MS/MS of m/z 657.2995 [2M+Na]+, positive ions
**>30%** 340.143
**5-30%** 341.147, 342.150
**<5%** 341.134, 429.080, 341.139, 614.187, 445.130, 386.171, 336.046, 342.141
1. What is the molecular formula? C17H20FN3O2
2. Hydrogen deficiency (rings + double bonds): 9
3. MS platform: Bruker timsTOF Pro 2
4. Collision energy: 20 eV
